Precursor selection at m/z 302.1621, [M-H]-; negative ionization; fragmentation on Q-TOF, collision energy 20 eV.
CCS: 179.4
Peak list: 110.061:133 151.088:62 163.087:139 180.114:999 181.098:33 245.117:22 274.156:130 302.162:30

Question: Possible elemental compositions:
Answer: C15H21N5O2 (-0.5 ppm), C7H23ClFN9O (-1.4 ppm), C13H20F3N5 (+7.6 ppm), C9H23F2N5O4 (-8.0 ppm); 14 CHNOPSFCl formulas within 10 ppm
Question: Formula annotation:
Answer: C15H21N5O2
Question: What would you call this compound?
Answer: N-[(5,6-diethyl-3-oxo-2,3-dihydropyridazin-4-yl)methyl]-1,2-diazaspiro[2.4]hept-1-ene-5-carboxamide
Question: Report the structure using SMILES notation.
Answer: CCc1n[nH]c(=O)c(CNC(=O)C2CCC3(C2)N=N3)c1CC
